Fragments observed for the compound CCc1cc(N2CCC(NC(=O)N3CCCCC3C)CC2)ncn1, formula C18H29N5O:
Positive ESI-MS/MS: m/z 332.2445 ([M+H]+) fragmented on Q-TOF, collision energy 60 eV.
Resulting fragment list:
strong (>30%): 136.088 190.135 233.141
medium (5-30%): 109.076 218.117
weak (<5%): 108.069 121.064 149.095 150.103 162.103 163.111 176.119
